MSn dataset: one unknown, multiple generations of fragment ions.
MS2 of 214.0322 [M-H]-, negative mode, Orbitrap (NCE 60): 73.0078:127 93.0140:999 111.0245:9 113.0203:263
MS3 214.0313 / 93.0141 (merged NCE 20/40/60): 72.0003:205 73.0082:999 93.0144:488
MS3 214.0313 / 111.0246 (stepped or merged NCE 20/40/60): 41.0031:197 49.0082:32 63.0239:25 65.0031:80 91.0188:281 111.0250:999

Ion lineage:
C9H6F2NO3-, minus C3H4FNO3 gives C6H2F-
What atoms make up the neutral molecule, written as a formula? C9H7F2NO3. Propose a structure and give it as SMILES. O=C(O)CNC(=O)c1cc(F)cc(F)c1. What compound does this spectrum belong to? 2-[(3,5-difluorophenyl)formamido]acetic acid.
